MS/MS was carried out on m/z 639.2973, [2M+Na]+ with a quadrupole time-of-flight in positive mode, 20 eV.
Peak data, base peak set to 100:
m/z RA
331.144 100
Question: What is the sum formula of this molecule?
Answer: C16H21FN2O3
